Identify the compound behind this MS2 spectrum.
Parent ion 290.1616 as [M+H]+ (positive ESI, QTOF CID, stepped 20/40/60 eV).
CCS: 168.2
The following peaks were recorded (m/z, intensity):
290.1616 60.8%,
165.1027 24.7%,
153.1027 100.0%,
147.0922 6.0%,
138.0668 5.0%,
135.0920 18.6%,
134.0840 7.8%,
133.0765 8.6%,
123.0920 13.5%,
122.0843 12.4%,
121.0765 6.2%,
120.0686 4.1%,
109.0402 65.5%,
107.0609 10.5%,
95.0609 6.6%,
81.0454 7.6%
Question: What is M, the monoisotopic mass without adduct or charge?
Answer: 289.1539
Question: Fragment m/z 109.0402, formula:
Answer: C5H5N2O+
Question: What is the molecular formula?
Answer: C14H19N5O2
Question: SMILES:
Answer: Cc1nc(C(=O)NCC2CCOC2c2nccn2C)c[nH]1
